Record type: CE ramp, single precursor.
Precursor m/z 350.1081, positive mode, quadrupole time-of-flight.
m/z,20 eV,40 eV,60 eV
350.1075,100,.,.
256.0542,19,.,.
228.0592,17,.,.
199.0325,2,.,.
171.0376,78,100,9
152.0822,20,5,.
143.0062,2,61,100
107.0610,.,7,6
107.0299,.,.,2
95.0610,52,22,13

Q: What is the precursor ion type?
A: [M+H]+
Q: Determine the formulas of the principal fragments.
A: 256.0542 C12H12ClFNO2+; 228.0592 C11H12ClFNO+; 171.0376 C9H9ClF+; 152.0822 C7H10N3O+
Q: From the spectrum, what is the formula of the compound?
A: C17H17ClFN3O2
Q: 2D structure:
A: O=C(CNC(=O)C(C)(C)c1ccc(Cl)cc1F)Nc1cccnc1
